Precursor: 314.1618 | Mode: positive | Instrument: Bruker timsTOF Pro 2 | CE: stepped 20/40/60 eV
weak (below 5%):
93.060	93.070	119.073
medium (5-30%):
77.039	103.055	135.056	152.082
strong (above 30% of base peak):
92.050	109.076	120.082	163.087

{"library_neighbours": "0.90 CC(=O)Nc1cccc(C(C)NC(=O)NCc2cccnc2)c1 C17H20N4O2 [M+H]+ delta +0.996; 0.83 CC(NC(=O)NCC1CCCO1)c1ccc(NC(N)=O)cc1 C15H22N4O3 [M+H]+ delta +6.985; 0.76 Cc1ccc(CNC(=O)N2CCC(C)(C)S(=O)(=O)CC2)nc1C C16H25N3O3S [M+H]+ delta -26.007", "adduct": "[M+H]+", "neutral_mass": "313.1539", "candidate_formulas": "C13H28FNO2S2 (-0.1 ppm), C16H19N5O2 (+2.1 ppm), C11H19F4N5O (+6.2 ppm), C9H24FN7S2 (+8.5 ppm); 28 CHNOPSFCl formulas within 10 ppm", "formula": "C16H19N5O2", "fragments": "163.087 C9H11N2O+; 120.082 C8H10N+; 109.076 C6H9N2+", "smiles": "CC(NC(=O)NCc1ccccn1)c1ccc(NC(N)=O)cc1"}
